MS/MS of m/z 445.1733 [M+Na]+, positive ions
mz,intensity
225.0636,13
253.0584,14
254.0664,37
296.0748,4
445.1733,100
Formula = C24H26N2O5
Precursor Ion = C24H26N2NaO5+
Fragments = 254.0664 C12H11N2NaO3+; 253.0584 C12H10N2NaO3+; 225.0636 C11H10N2NaO2+
Groups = amide; methoxy; benzene ring; furan
Smiles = COc1ccc(NC(=O)c2ccco2)cc1NC(=O)COc1cc(C)ccc1C(C)C
Name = N-(3-{[(2-isopropyl-5-methylphenoxy)acetyl]amino}-4-methoxyphenyl)-2-furamide
Instrument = Orbitrap ID-X, MSn scans merged into one pseudo-MS2
Collision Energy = NCE 20/40/45/60 merged
